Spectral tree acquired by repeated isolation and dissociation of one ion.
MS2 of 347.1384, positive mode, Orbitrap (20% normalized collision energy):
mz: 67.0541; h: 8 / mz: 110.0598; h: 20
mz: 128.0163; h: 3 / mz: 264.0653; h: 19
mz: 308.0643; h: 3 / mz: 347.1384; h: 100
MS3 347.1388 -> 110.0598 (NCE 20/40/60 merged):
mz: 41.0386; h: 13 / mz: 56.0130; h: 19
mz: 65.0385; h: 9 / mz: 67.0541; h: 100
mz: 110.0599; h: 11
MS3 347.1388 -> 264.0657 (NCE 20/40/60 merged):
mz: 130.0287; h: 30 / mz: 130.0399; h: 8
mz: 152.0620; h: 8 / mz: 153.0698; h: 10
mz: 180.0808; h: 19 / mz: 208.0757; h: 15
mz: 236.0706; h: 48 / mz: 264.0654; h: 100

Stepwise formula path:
C21H19N2O3+ -(C15H11NO2)-> C6H8NO+
C21H19N2O3+ -(C5H9N)-> C16H10NO3+
Adduct: [M+H]+
Formula: C21H18N2O3
Smiles: Cc1cc(N2C(=O)c3ccccc3C2=O)ccc1C(=O)N1CC=CCC1
